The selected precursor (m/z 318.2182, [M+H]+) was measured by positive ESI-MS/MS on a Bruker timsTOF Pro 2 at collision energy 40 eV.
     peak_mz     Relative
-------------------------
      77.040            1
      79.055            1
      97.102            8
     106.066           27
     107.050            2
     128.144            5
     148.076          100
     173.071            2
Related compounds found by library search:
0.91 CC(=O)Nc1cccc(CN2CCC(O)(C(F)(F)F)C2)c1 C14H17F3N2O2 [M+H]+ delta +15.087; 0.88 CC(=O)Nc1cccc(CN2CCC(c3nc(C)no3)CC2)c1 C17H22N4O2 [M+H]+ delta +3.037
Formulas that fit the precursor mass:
C15H28FN3O3 (-1.7 ppm), C18H27N3O2 (+1.9 ppm), C8H25F2N9O2 (+3.1 ppm), C17H32ClNO2 (-3.9 ppm), C16H26F3N3 (+9.6 ppm); 12 CHNOPSFCl formulas within 10 ppm
So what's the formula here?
C18H27N3O2
Can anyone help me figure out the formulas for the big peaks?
148.076 C9H10NO+; 128.144 C8H18N+; 106.066 C7H8N+; 97.102 C7H13+
Suggested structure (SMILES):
CC(=O)Nc1cccc(CNC(=O)N(C)C2CCCCCC2)c1
